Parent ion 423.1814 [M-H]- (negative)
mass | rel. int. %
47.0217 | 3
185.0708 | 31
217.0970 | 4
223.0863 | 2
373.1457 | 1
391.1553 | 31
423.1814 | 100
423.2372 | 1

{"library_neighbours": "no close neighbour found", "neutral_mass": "424.1899", "formula": "C26H24N4O2", "smiles": "COCCn1c(C(=O)NC(c2ccccc2)c2nc3ccccc3[nH]2)cc2ccccc21", "instrument": "Orbitrap ID-X", "collision_energy": "NCE 20%"}
